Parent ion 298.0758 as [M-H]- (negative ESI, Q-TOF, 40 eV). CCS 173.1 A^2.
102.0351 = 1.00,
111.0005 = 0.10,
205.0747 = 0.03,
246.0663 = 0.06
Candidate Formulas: C16H14ClN3O (+1.8 ppm), C13H15ClFN3O2 (-2.0 ppm), C14H19ClNO2P (-3.7 ppm), C11H14FN5O2S (-7.2 ppm), C9H17NO10 (-7.3 ppm); 39 CHNOPSFCl formulas within 10 ppm
Formula: C16H14ClN3O
Smiles: CNC(=O)c1ccc(NCc2ccc(C#N)cc2)cc1Cl
